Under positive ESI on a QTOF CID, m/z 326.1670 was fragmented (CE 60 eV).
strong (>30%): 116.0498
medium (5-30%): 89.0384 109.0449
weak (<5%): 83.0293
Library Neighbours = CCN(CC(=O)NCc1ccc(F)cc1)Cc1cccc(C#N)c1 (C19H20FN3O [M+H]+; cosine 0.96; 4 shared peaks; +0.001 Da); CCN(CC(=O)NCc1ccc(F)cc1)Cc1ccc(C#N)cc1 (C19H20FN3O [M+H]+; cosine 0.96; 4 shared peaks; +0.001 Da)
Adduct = [M+H]+
Formula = C19H20FN3O
Smiles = CCN(CC(=O)NCc1ccc(F)cc1)Cc1ccccc1C#N
Name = 2-{[(2-cyanophenyl)methyl](ethyl)amino}-N-[(4-fluorophenyl)methyl]acetamide
